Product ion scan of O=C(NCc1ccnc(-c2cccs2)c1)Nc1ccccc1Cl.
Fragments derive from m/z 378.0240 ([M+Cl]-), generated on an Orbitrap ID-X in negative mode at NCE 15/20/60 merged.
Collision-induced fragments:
strong [above 30% of base peak] | 126.0108, 215.0276, 342.0463 [C17H13ClN3OS-], 378.0231
